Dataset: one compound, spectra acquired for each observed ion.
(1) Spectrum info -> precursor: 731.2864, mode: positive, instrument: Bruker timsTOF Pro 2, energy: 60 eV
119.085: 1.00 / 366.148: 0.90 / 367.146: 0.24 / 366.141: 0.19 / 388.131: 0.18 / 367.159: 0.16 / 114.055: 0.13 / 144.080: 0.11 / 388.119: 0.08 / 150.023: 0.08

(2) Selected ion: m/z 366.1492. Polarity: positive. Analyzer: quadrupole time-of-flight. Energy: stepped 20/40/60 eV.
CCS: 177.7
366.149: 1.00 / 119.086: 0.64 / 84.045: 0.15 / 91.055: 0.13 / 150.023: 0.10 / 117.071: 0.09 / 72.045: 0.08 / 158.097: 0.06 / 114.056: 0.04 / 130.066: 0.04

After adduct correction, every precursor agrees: 365.1396 from 731.2864 as [2M+H]+, 365.1419 from 366.1492 as [M+H]+.
formula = C17H23N3O4S
fragments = from the [M+H]+ precursor, 150.023 C4H8NO3S+; 119.086 C9H11+; 117.071 C9H9+; 91.055 C7H7+; 84.045 C4H6NO+
smiles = Cc1ccccc1C(C)Cc1nnc(C2CN(S(C)(=O)=O)CCO2)o1
name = 4-methanesulfonyl-2-{5-[2-(2-methylphenyl)propyl]-1,3,4-oxadiazol-2-yl}morpholine
